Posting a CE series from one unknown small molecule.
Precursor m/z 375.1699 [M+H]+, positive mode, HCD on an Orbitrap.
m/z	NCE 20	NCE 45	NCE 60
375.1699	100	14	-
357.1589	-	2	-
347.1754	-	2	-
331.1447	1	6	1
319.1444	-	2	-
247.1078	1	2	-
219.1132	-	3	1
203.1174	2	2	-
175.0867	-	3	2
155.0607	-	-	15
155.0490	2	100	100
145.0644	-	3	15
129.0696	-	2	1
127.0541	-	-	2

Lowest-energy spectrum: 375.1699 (C23H23N2O3+) on top. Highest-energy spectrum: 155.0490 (C11H7O+) on top.
Fragments	155.0607 C10H7N2+; 155.0490 C11H7O+; 145.0644 C10H9O+
Formula	C23H22N2O3
Smiles	COc1cc(NC(=O)c2cccc3ccccc23)ccc1N1CCCCC1=O
